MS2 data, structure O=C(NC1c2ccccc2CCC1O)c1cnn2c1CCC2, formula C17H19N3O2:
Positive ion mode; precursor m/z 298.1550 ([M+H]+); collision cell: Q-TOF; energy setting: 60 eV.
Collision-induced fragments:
mz: [79.029,80.050,81.045,91.055,107.060,109.039,109.076,115.054,117.070,119.085,124.051,127.054,128.062,129.070,135.056,152.082]
I: [3,26,12,13,10,2,11,9,12,4,2,17,42,28,100,3]
ann: ["C4H3N2+",null,"C4H5N2+","C7H7+","C6H7N2+","C5H5N2O+","C6H9N2+","C9H7+","C9H9+","C9H11+","C5H6N3O+","C10H7+","C10H8+","C10H9+","C7H7N2O+","C7H10N3O+"]
CCS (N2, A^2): 171.0
